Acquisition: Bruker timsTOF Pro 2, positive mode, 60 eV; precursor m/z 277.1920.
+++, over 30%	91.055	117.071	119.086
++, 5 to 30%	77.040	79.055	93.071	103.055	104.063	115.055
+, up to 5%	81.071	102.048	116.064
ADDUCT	[M+H]+
NEUTRAL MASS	276.1838
DIAGNOSTIC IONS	91.055 = benzyl/tropylium, 77.040 = phenyl
FORMULA	C16H24N2O2
GROUPS	alcohol, urea, benzene ring
SMILES	CCc1ccccc1CNC(=O)NC1CCC(O)CC1
